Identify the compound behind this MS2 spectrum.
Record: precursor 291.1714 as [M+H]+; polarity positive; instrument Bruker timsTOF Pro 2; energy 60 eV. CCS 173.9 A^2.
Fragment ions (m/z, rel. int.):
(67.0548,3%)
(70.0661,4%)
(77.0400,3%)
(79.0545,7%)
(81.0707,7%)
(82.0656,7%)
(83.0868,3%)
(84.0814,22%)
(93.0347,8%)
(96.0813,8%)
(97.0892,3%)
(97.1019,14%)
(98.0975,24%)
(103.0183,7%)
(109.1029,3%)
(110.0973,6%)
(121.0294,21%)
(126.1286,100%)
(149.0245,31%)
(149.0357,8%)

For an [M+H]+ ion, the uncharged species has mass 291.1714 - 1.0073 = 290.1641 Da.
There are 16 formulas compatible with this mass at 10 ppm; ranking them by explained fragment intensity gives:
C16H22N2O3 +3.7 ppm, 93%
C14H24F2N2S +4.5 ppm, 80%
C11H23ClN6O +6.7 ppm, 72%
C10H23N6O2P +7.3 ppm, 72%
C13H23FN2O4 -0.2 ppm, 70%
Since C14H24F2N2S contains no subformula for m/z 121.0294, and C16H22N2O3 yields C7H5O2+, the latter is preferred.
In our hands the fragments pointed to C16H22N2O3: +3.7 ppm, RDBE 7.
Product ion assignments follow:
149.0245 C8H5O3+, loss of C8H18N2
126.1286 C8H16N+, loss of C8H7NO3
121.0294 C7H5O2+, loss of C9H18N2O
98.0975 C6H12N+, loss of C10H11NO3
97.1019 C7H13+, loss of C9H10N2O3
96.0813 C6H10N+, loss of C10H13NO3
84.0814 C5H10N+, loss of C11H13NO3
We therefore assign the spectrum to CC1(C)CNCCC(NC(=O)c2ccc(C(=O)O)cc2)C1, a compound of formula C16H22N2O3.
